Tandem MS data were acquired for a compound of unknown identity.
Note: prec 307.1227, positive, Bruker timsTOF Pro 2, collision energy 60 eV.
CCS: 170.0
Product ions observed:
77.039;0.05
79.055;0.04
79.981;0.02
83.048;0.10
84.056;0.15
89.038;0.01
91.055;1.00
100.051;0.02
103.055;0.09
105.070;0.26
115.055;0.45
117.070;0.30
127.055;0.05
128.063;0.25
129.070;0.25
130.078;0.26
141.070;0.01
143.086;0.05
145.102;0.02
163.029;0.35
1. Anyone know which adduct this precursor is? [M+H]+
2. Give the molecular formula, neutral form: C14H18N4O2S
3. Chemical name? rac-N-[(1R,3S)-2,2-dimethyl-3-phenylcyclopropyl]-1-methyl-1H-1,2,3-triazole-5-sulfonamide
4. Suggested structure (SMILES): Cn1nncc1S(=O)(=O)NC1C(c2ccccc2)C1(C)C
